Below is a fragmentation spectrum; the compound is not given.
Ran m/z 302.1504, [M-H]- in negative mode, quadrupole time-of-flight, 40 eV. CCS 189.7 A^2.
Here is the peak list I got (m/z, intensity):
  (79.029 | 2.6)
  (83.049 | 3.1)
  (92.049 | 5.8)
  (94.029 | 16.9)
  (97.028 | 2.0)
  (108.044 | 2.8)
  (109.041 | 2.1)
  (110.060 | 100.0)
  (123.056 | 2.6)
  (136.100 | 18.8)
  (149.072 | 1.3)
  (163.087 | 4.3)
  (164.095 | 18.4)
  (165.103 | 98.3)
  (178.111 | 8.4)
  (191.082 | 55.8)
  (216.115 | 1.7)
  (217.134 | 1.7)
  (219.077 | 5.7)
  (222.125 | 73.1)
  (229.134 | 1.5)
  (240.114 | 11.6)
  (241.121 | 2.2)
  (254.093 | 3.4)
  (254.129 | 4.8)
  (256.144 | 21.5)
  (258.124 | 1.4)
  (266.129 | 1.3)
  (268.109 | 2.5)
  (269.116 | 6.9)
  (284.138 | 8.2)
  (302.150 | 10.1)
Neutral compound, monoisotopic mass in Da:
303.1583
Proposed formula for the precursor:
C16H20N3O3-
Base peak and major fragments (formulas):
222.125 C11H16N3O2-; 165.103 C9H13N2O-; 110.060 C6H8NO-
Which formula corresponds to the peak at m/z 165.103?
C9H13N2O-
What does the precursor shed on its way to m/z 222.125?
C5H4O
Chemical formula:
C16H21N3O3
Total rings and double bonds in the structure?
8
Functional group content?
amide, furan, pyrimidine
SMILES:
Cc1nc(C(C)(C)C)[nH]c(=O)c1C(=O)N(C)Cc1ccco1
